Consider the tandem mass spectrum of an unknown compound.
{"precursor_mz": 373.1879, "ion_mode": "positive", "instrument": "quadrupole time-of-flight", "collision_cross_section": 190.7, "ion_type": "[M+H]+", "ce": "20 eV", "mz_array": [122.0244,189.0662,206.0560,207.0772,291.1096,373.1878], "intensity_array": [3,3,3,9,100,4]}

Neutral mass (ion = [M+H]+): 373.1879 - 1.0073 = 372.1806 Da.
For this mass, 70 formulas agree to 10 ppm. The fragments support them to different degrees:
C12H24N10O2S +0.5 ppm, 100%
C17H29N2O5P -2.1 ppm, 98%
C19H24N4O4 +2.3 ppm, 100%
C17H26F2N4OS +2.9 ppm, 98%
C13H25N8O3P +5.1 ppm, 100%
Equal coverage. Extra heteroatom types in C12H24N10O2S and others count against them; C19H24N4O4 stands (+2.3 ppm, RDBE 10).
Product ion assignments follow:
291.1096 C13H15N4O4+, loss of C6H10
207.0772 C10H11N2O3+, loss of C9H14N2O
Fragment-to-structure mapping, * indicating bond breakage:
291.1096 *Oc1cc(C(=O)N2CC(O)CC2c2nnc(C)o2)ccn1
207.0772 *Oc1cc(C(=O)N2CC(O)CC2*)ccn1
Spectrum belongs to (3R,5R)-1-[2-(cyclohexyloxy)pyridine-4-carbonyl]-5-(5-methyl-1,3,4-oxadiazol-2-yl)pyrrolidin-3-ol (C19H24N4O4); structure given as Cc1nnc(C2CC(O)CN2C(=O)c2ccnc(OC3CCCCC3)c2)o1.
Heads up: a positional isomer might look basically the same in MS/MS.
